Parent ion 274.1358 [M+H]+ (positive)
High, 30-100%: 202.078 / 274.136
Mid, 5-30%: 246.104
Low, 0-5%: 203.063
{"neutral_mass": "273.1277", "formula": "C15H16FN3O", "fragments": "246.104 C13H13FN3O+, 202.078 C11H9FN3+", "neutral_losses": "C2H4 (ethylene) to 246.104", "smiles": "Cc1cc(F)cc2c(NC(C)CCO)c(C#N)cnc12", "name": "6-fluoro-4-[(4-hydroxybutan-2-yl)amino]-8-methylquinoline-3-carbonitrile", "instrument": "Bruker timsTOF Pro 2", "collision_energy": "20 eV", "ccs": "162.6"}
